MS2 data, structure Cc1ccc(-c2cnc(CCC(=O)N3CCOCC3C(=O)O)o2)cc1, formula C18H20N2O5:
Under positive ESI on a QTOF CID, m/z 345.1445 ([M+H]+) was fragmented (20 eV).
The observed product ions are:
m/z (Th)	relative abundance (%)	Ion
172.0761	6	C11H10NO+
214.0870	100	C13H12NO2+
232.0978	13
327.1354	3	C18H19N2O4+
345.1451	43	C18H21N2O5+
